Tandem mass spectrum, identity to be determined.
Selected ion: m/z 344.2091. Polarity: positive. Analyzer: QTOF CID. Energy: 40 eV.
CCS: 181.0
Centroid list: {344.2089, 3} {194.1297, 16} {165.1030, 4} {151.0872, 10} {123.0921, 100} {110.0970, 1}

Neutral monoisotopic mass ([M+H]+): 344.2091 - 1.0073 = 343.2018 Da
Of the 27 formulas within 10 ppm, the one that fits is C18H25N5O2 (+2.9 ppm, RDBE 9).
Sub-formulas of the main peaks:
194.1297 C10H16N3O+, loss of C8H10N2O
165.1030 C9H13N2O+, loss of C9H13N3O
151.0872 C8H11N2O+, loss of C10H15N3O
123.0921 C7H11N2+, loss of C11H15N3O2
Final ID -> Cc1nnc(C23CCCC2CN(C(=O)Cc2c(C)nn(C)c2C)C3)o1 | C18H25N5O2
